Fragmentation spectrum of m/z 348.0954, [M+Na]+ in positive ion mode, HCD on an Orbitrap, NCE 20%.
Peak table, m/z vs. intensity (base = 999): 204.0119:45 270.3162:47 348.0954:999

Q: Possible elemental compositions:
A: C17H15N3O4 (-0.2 ppm), C12H16ClN7O2 (+2.4 ppm), C12H18F3N3O2S (-3.1 ppm), C9H20Cl2F3N5 (+4.3 ppm), C18H11N7 (-4.3 ppm); 28 CHNOPSFCl formulas within 5 ppm
Q: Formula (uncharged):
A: C17H15N3O4
